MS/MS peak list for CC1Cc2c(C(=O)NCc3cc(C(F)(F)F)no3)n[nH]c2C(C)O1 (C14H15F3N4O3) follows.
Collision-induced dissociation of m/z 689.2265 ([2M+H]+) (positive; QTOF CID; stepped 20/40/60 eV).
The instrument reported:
>30%:
179.083 345.117
5-30%:
180.082
<5%:
180.092
CCS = 261.1
